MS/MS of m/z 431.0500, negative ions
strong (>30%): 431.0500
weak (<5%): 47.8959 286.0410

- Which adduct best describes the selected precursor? [M-H]-
- Which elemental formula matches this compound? C18H14ClFN6O2S
- Index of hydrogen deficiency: 14
- Annotated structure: Cn1cc(S(=O)(=O)Nc2nc3ccccc3nc2Nc2ccc(F)c(Cl)c2)cn1
- MS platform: Orbitrap ID-X
- Energy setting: NCE 20
